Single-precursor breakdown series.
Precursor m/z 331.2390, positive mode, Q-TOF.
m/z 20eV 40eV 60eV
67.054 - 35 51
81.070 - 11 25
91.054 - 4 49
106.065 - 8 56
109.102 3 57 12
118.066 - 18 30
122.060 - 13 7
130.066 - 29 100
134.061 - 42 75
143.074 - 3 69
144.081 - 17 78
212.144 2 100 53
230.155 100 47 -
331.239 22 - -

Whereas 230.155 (C15H20NO+) is the most intense fragment under gentle conditions, 130.066 (C9H8N+) prevails under harsh ones.
Question: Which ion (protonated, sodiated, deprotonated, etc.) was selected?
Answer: [M+H]+
Question: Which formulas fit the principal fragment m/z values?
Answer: 230.155 C15H20NO+; 212.144 C15H18N+; 144.081 C10H10N+; 143.074 C10H9N+; 134.061 C8H8NO+; 130.066 C9H8N+; 122.060 C7H8NO+; 118.066 C8H8N+
Question: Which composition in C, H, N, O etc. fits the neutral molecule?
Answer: C20H30N2O2
Question: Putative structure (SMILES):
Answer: O=C(c1ccccc1NCCCC1CCCC1)N1CCCC(O)C1
Question: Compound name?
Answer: 1-{2-[(3-cyclopentylpropyl)amino]benzoyl}piperidin-3-ol
